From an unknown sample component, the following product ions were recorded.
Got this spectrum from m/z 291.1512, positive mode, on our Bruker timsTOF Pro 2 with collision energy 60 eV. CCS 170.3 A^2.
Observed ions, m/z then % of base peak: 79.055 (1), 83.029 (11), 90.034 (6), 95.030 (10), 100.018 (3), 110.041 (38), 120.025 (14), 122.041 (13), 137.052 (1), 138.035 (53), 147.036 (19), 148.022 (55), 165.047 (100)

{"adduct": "[M+H]+", "formula": "C16H19FN2O2", "smiles": "O=c1c2ccc(F)cc2ncn1CC(O)CC1CCCC1", "name": "3-(3-cyclopentyl-2-hydroxypropyl)-7-fluoro-3,4-dihydroquinazolin-4-one"}
